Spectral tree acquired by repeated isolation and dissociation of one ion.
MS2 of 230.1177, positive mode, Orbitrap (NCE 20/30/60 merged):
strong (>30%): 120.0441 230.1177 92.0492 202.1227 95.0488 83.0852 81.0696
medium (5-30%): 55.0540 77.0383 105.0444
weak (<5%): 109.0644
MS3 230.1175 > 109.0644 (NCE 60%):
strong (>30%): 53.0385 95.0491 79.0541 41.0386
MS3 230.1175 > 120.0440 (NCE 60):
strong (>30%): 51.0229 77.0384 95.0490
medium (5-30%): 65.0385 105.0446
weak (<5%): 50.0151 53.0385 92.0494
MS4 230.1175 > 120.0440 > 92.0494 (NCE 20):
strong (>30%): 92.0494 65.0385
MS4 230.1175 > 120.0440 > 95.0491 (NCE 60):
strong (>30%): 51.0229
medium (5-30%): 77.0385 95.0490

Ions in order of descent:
C14H16NO2+ -(C7H7NO)-> C7H9O+
C14H16NO2+ -(C7H10O)-> C7H6NO+ -(CO)-> C6H6N+
ADDUCT: [M+H-H2O]+
FORMULA: C14H17NO3
SMILES: O=C(O)C1CCCCC1C(=O)Nc1ccccc1
